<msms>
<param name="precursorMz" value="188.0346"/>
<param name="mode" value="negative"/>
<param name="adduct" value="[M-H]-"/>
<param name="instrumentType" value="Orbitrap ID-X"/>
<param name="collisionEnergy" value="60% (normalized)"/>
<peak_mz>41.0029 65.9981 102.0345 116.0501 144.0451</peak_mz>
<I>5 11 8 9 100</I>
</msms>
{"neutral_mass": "189.0426", "precursor_ion": "C10H6NO3-", "fragments": "144.0451 C9H6NO-; 116.0501 C8H6N-", "neutral_losses": "CO2 (carbon dioxide) to 144.0451", "formula": "C10H7NO3", "rdbe": "8", "class": "Organoheterocyclic compounds > Quinolines and derivatives > Quinoline carboxylic acids", "np_class": "Alkaloids > Anthranilic acid alkaloids > Acridone alkaloids", "groups": "carboxylic acid; benzene ring; pyridine", "smiles": "O=C(O)c1cc(=O)c2ccccc2[nH]1", "name": "kynurenic acid", "reported_from": "Homo sapiens, Ephedra pachyclada and 12 more"}
